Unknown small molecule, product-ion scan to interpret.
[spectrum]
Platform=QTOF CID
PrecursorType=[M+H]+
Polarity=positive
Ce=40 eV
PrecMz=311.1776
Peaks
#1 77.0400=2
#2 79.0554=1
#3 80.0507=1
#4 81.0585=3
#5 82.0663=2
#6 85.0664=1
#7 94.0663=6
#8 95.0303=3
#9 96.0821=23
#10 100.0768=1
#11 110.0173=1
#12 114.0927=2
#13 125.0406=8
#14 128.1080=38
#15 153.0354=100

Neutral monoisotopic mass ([M+H]+): 311.1776 - 1.0073 = 310.1703 Da
Within 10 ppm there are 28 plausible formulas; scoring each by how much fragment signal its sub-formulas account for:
C13H24F2N2O4 -0.3 ppm, 100%
C16H23FN2O3 +3.4 ppm, 100%
C16H26N2O2S -3.8 ppm, 99%
Tie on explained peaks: C16H23FN2O3 vs C13H24F2N2O4. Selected C16H23FN2O3 at +3.4 ppm, RDBE 6.
Product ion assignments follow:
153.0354 C8H6FO2+, loss of C8H18N2O
128.1080 C7H14NO+, loss of C9H10FNO2
125.0406 C7H6FO+, loss of C9H18N2O2
96.0821 C6H10N+, loss of C10H14FNO3
Candidate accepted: C1(OC)CC(CN(C)C(=O)c2ccc(OC)c(F)c2)N(C)C1, C16H23FN2O3.
